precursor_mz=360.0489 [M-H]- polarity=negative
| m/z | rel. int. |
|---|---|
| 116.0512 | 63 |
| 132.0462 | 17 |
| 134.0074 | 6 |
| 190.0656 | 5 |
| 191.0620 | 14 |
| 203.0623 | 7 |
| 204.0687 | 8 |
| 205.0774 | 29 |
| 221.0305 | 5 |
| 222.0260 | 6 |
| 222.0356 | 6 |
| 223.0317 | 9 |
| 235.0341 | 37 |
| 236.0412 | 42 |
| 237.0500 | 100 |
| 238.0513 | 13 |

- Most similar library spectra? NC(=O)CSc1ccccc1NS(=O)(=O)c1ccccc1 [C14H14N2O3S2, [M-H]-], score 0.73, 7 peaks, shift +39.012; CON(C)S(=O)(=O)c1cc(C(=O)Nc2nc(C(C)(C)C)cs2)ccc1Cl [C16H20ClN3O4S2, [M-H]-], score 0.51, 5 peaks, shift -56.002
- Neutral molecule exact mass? 361.0555
- Predicted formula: C16H15N3O3S2
- Product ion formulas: 134.0074 C7H4NS-, 116.0512 C8H6N-
- Sum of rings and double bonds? 11
- Structure, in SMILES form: Cc1cc(C#N)ccc1S(=O)(=O)Nc1ccccc1SCC(N)=O
- MS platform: Bruker timsTOF Pro 2
- Energy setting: 60 eV
- Collision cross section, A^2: 177.5
